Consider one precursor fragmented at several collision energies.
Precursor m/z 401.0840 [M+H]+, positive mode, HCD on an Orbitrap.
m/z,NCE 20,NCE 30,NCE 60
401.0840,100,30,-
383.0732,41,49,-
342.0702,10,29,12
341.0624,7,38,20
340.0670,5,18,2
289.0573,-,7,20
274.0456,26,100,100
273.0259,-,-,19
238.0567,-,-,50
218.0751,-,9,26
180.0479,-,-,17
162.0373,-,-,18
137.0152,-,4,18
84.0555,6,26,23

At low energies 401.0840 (C19H18ClN4O2S+) dominates the spectrum; 274.0456 (C15H13ClNS+) does so at high energies.
Question: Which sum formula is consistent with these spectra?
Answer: C19H17ClN4O2S
Question: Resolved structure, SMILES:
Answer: Cc1sc2c(c1C)C(c1ccc(Cl)cc1)=NC(CC(=O)O)c1nnc(C)n1-2
